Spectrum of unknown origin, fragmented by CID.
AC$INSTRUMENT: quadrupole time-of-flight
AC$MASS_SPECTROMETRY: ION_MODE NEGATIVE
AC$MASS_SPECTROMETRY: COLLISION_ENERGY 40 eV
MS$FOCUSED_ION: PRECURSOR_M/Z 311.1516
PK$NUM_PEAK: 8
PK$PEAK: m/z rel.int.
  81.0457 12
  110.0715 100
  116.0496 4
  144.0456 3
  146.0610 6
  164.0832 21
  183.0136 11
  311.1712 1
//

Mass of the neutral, [M-H]- basis: 311.1516 + 1.0073 = 312.1589 Da
formula_candidates=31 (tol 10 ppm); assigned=C17H20N4O2; error=+0.8 ppm; rdbe=10
MS2 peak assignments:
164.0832 C8H10N3O-, loss of C9H9NO
146.0610 C9H8NO-, loss of C8H11N3O
116.0496 C8H6N-, loss of C9H13N3O2
110.0715 C5H8N3-, loss of C12H11NO2
81.0457 C4H5N2-, loss of C13H14N2O2
Annotated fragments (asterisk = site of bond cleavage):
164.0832 *CCC(=O)NCCc1ncc[nH]1
146.0610 *C1Cc2ccccc2NC1=O
110.0715 *NCCc1ncc[nH]1
81.0457 *Cc1ncc[nH]1
Final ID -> O=C(CCC1Cc2ccccc2NC1=O)NCCc1ncc[nH]1 | C17H20N4O2
